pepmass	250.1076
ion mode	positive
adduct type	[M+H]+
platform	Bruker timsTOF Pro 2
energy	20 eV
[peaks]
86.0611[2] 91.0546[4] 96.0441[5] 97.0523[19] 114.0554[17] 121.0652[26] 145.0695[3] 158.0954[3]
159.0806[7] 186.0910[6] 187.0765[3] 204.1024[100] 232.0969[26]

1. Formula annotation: C13H15NO4
2. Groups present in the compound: carboxylic acid, amide, benzene ring
3. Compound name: 1-[2-(2-methylphenoxy)acetamido]cyclopropane-1-carboxylic acid
4. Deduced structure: C(=O)(O)C1(NC(=O)COc2ccccc2C)CC1
